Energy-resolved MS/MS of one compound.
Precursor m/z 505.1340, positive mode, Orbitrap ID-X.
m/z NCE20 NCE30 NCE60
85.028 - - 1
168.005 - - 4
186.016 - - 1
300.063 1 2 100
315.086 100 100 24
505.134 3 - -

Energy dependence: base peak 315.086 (C17H15O6+) at low CE -> 300.063 (C16H12O6+) at high CE.
- Which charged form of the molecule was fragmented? [M+H]+
- Which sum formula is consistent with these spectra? C24H24O12
- Can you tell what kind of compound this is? Phenylpropanoids and polyketides > Flavonoids
- Give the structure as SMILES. COC(=O)C1OC(Oc2cc3oc(-c4ccc(OC)cc4)cc(=O)c3c(O)c2OC)C(O)C(O)C1O
- Proposed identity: Comanthosid A
